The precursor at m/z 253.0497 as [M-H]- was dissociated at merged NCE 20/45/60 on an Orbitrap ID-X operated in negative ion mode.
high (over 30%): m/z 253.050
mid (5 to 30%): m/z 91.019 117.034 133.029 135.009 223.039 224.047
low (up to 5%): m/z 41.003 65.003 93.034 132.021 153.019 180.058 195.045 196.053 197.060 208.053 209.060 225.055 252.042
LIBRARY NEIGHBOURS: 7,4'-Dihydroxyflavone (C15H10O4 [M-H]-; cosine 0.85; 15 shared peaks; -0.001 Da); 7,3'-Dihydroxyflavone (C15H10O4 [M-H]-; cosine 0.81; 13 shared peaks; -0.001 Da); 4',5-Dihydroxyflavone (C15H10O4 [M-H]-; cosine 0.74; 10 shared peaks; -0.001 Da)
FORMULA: C15H10O4
PRECURSOR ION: C15H9O4-
FRAGMENTS: 224.047 C14H8O3-, 223.039 C14H7O3-, 208.053 C14H8O2-, 180.058 C13H8O-, 135.009 C7H3O3-, 133.029 C8H5O2-, 117.034 C8H5O-, 91.019 C6H3O-
RDBE: 11
NP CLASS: Shikimates and Phenylpropanoids / Flavonoids
GROUPS: ketone; phenol; benzene ring
NAME: Hispidol
SMILES: O=C1C(=Cc2ccc(O)cc2)Oc2cc(O)ccc21
